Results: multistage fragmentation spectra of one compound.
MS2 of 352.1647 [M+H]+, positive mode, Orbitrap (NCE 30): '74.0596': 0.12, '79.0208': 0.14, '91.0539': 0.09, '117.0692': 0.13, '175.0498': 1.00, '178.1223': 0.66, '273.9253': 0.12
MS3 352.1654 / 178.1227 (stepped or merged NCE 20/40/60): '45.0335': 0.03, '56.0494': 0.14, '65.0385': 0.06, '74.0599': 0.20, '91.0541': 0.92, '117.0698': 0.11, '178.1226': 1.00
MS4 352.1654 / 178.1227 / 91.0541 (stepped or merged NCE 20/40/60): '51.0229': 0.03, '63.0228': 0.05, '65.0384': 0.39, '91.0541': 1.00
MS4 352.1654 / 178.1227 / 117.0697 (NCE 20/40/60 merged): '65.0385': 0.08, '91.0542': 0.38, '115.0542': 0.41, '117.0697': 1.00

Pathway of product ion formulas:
C20H22N3O3+, minus C9H6N2O2 gives C11H16NO+, minus C4H9NO gives C7H7+
C20H22N3O3+, minus C9H6N2O2 gives C11H16NO+, minus C2H7NO gives C9H9+
1. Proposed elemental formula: C20H21N3O3
2. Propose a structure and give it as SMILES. Cc1nc2cc(NC(=O)N3CCOC(Cc4ccccc4)C3)ccc2o1
